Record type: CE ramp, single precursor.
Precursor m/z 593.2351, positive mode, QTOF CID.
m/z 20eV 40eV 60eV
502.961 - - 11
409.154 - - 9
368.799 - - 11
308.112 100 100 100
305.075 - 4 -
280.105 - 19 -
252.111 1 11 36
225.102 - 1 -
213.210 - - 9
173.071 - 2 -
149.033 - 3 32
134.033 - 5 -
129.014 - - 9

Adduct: [2M+Na]+
Formula: C14H15N5O2
Smiles: NC(=O)Cn1cc(C(=O)NC2Cc3ccccc3C2)nn1
Name: 1-(carbamoylmethyl)-N-(2,3-dihydro-1H-inden-2-yl)-1H-1,2,3-triazole-4-carboxamide
